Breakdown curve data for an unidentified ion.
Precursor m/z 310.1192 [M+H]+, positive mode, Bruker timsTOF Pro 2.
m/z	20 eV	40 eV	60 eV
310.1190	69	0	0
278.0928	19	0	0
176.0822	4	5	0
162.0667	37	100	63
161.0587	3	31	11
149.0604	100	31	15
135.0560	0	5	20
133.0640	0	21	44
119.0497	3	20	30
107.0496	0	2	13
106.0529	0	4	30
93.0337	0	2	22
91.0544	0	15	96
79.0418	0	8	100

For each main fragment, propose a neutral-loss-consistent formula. 278.0928 C16H12N3O2+, 162.0667 C8H8N3O+, 149.0604 C9H9O2+, 133.0640 C9H9O+, 119.0497 C8H7O+, 107.0496 C7H7O+, 93.0337 C6H5O+, 91.0544 C7H7+. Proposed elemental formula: C17H15N3O3. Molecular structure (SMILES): COC(=O)c1ccccc1COc1cccc(-n2cncn2)c1. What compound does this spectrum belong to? methyl 2-{[3-(1H-1,2,4-triazol-1-yl)phenoxy]methyl}benzoate.
